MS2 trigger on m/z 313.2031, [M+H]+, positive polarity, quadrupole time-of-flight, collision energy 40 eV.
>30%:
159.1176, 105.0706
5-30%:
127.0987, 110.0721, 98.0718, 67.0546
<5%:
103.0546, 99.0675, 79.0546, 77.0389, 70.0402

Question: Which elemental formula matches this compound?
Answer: C18H24N4O
Question: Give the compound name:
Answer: N-[(4-ethyl-4H-1,2,4-triazol-3-yl)methyl]-1-(3-methylphenyl)cyclopentane-1-carboxamide
Question: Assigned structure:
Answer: CCn1cnnc1CNC(=O)C1(c2cccc(C)c2)CCCC1
